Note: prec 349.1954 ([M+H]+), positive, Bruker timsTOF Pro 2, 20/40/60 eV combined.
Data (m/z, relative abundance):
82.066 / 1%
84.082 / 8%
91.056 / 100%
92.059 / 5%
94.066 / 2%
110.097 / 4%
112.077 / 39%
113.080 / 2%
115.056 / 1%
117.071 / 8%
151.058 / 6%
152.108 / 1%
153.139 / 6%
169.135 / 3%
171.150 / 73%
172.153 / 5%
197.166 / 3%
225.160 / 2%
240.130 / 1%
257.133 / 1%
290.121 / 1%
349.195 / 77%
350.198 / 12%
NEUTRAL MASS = 348.1871
PRECURSOR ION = C19H29N2O2S+
FRAGMENTS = 197.166 C11H21N2O+; 171.150 C9H19N2O+; 153.139 C9H17N2+; 151.058 C9H11S+; 112.077 C6H10NO+; 110.097 C7H12N+; 91.056 C7H7+; 84.082 C5H10N+
DIAGNOSTIC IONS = 91.056 = benzyl/tropylium, 84.082 = tetrahydropyridinium (piperidine type)
FORMULA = C19H28N2O2S
RDBE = 7
GROUPS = amide, thioether, benzene ring, piperidine
SMILES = CCCNC(=O)C1CCN(C(=O)C(C)SCc2ccccc2)CC1
